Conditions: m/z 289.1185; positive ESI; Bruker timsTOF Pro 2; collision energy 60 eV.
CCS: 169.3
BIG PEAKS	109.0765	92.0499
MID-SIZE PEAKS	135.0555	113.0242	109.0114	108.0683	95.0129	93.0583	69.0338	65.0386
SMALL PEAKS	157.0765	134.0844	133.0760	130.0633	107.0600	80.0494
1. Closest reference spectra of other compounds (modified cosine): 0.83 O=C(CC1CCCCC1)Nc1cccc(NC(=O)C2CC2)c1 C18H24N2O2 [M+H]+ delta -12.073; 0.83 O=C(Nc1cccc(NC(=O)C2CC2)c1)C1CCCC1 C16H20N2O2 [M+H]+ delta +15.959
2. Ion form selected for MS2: [M+H]+
3. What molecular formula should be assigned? C15H16N2O4
4. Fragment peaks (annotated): 109.0765 C6H9N2+; 95.0129 C5H3O2+; 92.0499 C6H6N+
5. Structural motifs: carboxylic acid; amide; benzene ring
6. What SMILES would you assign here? O=C(Nc1cccc(NC(=O)C2(C(=O)O)CC2)c1)C1CC1
7. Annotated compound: 1-[(3-cyclopropaneamidophenyl)carbamoyl]cyclopropane-1-carboxylic acid
